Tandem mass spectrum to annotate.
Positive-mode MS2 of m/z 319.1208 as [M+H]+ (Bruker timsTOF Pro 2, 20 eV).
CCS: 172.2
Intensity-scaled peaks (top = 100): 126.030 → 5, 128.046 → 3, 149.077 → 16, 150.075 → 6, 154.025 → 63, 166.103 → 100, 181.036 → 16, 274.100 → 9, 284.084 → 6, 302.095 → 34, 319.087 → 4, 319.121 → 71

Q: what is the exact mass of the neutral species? 318.1128. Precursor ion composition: C15H16FN4O3+. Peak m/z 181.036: C6H5N4O3+. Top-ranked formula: C15H15FN4O3. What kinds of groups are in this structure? amide, benzene ring, pyrimidine, aryl fluoride. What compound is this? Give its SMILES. N1(C(=O)c2[nH]c(=O)[nH]c(=O)c2N)CCc2cc(F)ccc2C1C.
